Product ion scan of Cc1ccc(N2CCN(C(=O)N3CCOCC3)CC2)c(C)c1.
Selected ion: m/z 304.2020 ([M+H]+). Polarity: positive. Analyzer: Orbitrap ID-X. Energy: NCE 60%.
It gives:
[70.0284,100] [114.0545,37] [42.0336,13] [217.1334,9] [132.0803,6] [146.0960,5]
[148.1116,3] [188.1306,3] [134.0959,3] [131.0726,3] [56.0492,3] [157.0969,2]
